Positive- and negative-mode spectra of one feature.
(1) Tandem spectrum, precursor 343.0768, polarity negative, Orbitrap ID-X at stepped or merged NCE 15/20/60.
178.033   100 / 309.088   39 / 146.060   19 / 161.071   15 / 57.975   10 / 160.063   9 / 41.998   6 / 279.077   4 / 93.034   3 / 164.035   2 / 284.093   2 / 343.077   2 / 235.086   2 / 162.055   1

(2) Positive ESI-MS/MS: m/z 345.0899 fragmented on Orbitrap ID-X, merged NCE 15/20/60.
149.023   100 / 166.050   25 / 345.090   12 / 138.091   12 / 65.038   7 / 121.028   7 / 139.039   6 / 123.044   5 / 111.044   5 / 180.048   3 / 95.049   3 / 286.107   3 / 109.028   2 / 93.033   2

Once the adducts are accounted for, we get 344.0841 from 343.0768 as [M-H]-, 344.0826 from 345.0899 as [M+H]+.
Q: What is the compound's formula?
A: C17H16N2O4S
Q: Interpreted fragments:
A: from the [M-H]- precursor, 178.033 C9H8NOS-, 57.975 CNS-, 41.998 CNO-
Q: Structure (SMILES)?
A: Cc1cc(C)c(O)c(NC(=S)NC(=O)c2ccc3c(c2)OCO3)c1
